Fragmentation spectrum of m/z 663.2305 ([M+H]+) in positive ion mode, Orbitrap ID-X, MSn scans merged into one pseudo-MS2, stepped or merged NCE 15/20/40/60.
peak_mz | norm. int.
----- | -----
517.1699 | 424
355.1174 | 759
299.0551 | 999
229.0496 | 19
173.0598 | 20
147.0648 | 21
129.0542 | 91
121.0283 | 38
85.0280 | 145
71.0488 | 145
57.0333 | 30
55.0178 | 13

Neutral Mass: 662.2211
Formula: C32H38O15
Groups: phenol, alcohol, glycoside, benzene ring, prenyl
Smiles: CC(C)=CCc1c(OC2OC(CO)C(O)C(O)C2O)cc(O)c2c(=O)c(OC3OC(C)C(O)C(O)C3O)c(-c3ccc(O)cc3)oc12
Name: Epimedoside A
Reported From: Epimedium diphyllum, Vancouveria hexandra, Epimedium sagittatum and others
